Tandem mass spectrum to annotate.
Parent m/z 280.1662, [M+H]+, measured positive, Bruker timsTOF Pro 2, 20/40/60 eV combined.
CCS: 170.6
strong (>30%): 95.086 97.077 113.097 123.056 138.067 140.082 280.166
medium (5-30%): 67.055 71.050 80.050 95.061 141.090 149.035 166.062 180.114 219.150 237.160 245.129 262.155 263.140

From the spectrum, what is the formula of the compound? C14H21N3O3. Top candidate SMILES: C1COC(CC)C(C(=O)Nc2cc(C(N)=O)n(C)c2)C1. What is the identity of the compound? 4-(2-ethyloxane-3-amido)-1-methyl-1H-pyrrole-2-carboxamide.
